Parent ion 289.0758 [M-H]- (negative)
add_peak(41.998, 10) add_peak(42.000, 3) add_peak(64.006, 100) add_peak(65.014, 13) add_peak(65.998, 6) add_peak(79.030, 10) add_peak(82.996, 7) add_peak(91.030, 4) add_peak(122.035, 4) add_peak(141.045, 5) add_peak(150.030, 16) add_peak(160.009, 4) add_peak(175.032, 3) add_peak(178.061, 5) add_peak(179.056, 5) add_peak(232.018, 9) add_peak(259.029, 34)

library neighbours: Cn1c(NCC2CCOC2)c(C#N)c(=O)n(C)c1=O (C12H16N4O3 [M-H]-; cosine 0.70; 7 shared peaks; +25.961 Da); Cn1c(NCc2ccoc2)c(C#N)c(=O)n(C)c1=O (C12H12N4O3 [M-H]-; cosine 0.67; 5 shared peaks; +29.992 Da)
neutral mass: 290.0837
candidate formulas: C10H12F2N4O4 (+1.4 ppm), C13H14N4O2S (-2.3 ppm), C10H20F2O3S2 (+3.0 ppm); 22 CHNOPSFCl formulas within 5 ppm
formula: C13H14N4O2S
diagnostic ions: 41.998 = cyanate
smiles: n1(C)c(NC(C)c2ccsc2)c(C#N)c(=O)n(C)c1=O
name: 1,3-dimethyl-2,4-dioxo-6-{[1-(thiophen-3-yl)ethyl]amino}-1,2,3,4-tetrahydropyrimidine-5-carbonitrile
instrument: Orbitrap ID-X
collision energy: NCE 60
